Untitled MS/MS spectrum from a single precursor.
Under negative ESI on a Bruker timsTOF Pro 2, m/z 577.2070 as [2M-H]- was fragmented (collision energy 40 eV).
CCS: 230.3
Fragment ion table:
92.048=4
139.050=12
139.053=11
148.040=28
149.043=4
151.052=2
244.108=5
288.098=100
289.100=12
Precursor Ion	C28H29N6O8-
Formula	C14H15N3O4
Rdbe	9
Groups	carboxylic acid, amide, pyridine
Smiles	C(=O)(O)C(Cc1ccncc1)NC(=O)c1c(C)noc1C
